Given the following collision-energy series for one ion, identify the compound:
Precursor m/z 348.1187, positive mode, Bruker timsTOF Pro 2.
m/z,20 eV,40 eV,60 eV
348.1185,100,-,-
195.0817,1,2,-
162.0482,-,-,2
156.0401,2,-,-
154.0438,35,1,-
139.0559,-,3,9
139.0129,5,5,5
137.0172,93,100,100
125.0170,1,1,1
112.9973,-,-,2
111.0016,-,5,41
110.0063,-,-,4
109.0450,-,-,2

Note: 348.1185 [C17H19FN3O2S+] is the top peak at low CE, replaced by 137.0172 [C6H5N2S+] once the energy is high.
{"adduct": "[M+H]+", "fragments": "154.0438 C6H8N3S+; 137.0172 C6H5N2S+", "formula": "C17H18FN3O2S", "smiles": "c1(OC)ccc(CCCC(=O)NCc2cn3ccsc3n2)cc1F", "name": "4-(3-fluoro-4-methoxyphenyl)-N-({imidazo[2,1-b][1,3]thiazol-6-yl}methyl)butanamide"}
